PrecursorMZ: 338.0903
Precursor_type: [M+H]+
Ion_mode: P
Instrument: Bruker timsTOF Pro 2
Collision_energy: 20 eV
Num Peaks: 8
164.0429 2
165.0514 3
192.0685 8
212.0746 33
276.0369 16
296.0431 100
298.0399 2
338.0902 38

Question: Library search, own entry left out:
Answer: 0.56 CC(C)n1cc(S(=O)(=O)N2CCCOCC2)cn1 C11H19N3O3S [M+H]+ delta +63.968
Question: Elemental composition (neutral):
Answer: C11H14F3N5O2S
Question: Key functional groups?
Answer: sulfonamide, pyrazole, trifluoromethyl
Question: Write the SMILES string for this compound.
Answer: CC(C)n1cc(S(=O)(=O)Nc2cn(C)nc2C(F)(F)F)cn1
